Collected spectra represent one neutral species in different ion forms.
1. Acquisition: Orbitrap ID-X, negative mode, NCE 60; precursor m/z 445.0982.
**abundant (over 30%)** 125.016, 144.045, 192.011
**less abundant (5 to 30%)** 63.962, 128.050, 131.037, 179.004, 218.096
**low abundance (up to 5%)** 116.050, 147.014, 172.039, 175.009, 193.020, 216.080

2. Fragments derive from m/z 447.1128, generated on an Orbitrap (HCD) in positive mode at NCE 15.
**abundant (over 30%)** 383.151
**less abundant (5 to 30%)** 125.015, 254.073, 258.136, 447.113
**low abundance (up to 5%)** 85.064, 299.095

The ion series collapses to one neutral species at 446.1055 from 445.0982 as [M-H]-; 446.1055 from 447.1128 as [M+H]+.
formula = C22H23ClN2O4S
fragments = from the [M+H]+ precursor, 258.136 C15H18N2O2+; 125.015 C7H6Cl+
smiles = O=C(Cn1cc(S(=O)(=O)Cc2ccccc2Cl)c2ccccc21)NCC1CCCO1
